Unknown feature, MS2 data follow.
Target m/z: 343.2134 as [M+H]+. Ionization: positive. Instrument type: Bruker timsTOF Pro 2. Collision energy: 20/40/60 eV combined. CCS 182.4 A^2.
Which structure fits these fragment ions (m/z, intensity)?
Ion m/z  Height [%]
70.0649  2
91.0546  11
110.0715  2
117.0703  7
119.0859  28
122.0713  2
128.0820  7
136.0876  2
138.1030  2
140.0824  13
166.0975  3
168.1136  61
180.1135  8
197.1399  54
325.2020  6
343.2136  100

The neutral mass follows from [M+H]+ as 343.2134 - 1.0073 = 342.2061 Da.
Entry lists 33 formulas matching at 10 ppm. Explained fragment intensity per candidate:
C19H26N4O2 +1.6 ppm, 100%
C16H27FN4O3 -1.7 ppm, 97%
C12H23FN10O +6.1 ppm, 100%
C16H30N4O2S -8.3 ppm, 97%
Parsimony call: C19H26N4O2 (+1.6 ppm, RDBE 9) beats C12H23FN10O, which covers the fragments equally but needs more heteroatom kinds.
Main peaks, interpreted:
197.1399 C9H17N4O+, loss of C10H10O
180.1135 C9H14N3O+, loss of C10H13NO
168.1136 C8H14N3O+, loss of C11H13NO
140.0824 C6H10N3O+, loss of C13H17NO
119.0859 C9H11+, loss of C10H16N4O2
117.0703 C9H9+, loss of C10H18N4O2
91.0546 C7H7+, loss of C12H20N4O2; benzyl/tropylium
Suggested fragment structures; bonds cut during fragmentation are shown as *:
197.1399 *N1CCCC(c2nnc(CO)n2C)C1
180.1135 *CCCC(C*)c1nnc(CO)n1C
119.0859 *Cc1ccccc1CC
117.0703 *Cc1ccccc1CC
Confirmed: CCc1ccccc1CC(=O)N1CCCC(c2nnc(CO)n2C)C1 (C19H26N4O2).
